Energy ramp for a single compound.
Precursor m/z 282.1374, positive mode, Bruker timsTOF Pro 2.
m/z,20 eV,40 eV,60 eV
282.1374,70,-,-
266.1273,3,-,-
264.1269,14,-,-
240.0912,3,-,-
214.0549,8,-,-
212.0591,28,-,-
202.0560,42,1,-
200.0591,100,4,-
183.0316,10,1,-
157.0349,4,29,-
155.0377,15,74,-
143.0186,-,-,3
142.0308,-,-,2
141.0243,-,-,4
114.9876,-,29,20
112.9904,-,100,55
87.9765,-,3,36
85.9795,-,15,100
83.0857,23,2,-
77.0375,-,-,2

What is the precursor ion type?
[M+H-H2O]+
Composition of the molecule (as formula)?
C14H22ClN3O2
Structure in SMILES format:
CC(C)CC(O)CNC(=O)c1nc(C(C)C)ncc1Cl
